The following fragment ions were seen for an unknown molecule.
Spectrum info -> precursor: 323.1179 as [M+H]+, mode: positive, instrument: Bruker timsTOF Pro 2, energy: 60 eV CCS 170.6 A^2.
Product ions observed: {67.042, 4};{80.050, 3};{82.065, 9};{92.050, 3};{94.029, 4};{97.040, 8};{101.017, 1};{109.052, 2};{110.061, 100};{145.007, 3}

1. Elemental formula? C14H18N4O3S
2. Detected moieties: sulfonamide; pyridine; pyrrolidine; pyrazole
3. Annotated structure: Cc1ncccc1OC1CCN(S(=O)(=O)c2ccnn2C)C1
